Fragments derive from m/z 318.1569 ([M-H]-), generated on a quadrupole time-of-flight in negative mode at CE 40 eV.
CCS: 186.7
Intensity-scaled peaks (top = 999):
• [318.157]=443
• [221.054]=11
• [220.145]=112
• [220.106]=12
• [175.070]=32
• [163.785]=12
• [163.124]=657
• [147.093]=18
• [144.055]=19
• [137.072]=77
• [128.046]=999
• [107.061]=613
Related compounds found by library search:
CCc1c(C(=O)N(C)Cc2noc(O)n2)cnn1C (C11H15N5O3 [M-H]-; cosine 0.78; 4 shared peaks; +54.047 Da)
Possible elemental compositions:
C13H23F2N5S (-0.1 ppm), C15H21N5O3 (-0.8 ppm), C11H25F3N3O2P (+1.7 ppm); 20 CHNOPSFCl formulas within 10 ppm
Proposed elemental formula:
C15H21N5O3
What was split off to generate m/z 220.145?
C3H2N2O2
Which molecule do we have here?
1-(butan-2-yl)-5-cyclopropyl-N-[(5-hydroxy-1,2,4-oxadiazol-3-yl)methyl]-N-methyl-1H-pyrazole-4-carboxamide
Top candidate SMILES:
CC(CC)n1ncc(C(=O)N(C)Cc2noc(O)n2)c1C1CC1
